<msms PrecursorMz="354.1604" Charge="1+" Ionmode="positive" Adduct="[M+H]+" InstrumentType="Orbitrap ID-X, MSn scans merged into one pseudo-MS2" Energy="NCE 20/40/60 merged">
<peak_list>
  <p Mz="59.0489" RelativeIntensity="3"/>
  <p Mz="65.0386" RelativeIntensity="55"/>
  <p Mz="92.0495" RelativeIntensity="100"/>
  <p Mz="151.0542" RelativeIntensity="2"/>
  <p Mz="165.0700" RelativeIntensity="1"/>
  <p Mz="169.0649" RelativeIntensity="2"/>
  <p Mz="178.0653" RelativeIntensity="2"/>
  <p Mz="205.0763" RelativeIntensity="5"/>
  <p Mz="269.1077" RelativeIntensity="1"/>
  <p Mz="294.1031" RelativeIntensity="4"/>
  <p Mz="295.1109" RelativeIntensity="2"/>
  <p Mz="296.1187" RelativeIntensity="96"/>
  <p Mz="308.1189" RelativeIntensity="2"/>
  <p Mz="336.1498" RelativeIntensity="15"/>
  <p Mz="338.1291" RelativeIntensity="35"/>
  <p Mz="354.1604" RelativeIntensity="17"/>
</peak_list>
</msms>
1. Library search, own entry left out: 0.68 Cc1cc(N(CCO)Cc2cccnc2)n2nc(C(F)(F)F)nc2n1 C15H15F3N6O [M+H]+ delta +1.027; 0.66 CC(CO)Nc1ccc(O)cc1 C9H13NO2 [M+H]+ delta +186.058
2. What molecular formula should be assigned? C23H19N3O
3. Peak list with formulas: 338.1291 C22H16N3O+, 336.1498 C23H18N3+, 296.1187 C20H14N3+
4. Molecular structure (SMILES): CC(C)(O)c1ccc2c(c1)ncn2-c1cccc(-c2ccccc2C#N)c1
